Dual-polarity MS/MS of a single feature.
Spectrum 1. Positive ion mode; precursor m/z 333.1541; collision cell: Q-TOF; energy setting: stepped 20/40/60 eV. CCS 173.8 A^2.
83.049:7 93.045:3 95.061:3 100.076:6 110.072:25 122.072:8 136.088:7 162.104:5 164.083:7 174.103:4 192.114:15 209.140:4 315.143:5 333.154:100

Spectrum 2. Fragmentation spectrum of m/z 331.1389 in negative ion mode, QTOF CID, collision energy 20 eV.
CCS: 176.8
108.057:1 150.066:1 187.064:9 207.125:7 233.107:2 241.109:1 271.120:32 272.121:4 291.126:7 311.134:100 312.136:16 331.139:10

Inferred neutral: 332.1468 from 333.1541 as [M+H]+, 332.1462 from 331.1389 as [M-H]-
What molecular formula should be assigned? C14H19F3N4O2
Main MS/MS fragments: from the [M+H]+ precursor, 315.143 C14H18F3N4O+; 209.140 C10H17N4O+; 100.076 C5H10NO+; 95.061 C5H7N2+; 83.049 C5H7O+
Structure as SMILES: Cc1nccc(NC2COCCC2NC(=O)CCC(F)(F)F)n1
